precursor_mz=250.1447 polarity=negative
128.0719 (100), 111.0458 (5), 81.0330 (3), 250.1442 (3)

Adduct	[M-H]-
Neutral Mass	251.1521
Formula	C14H21NO3
Fragments	128.0719 C6H10NO2-; 111.0458 C6H7O2-; 81.0330 C5H5O-
Smiles	OC(=O)C1CCCC1NC(=O)CC1=CCCCC1
Instrument	Bruker timsTOF Pro 2
Collision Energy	40 eV
Ccs	172.2
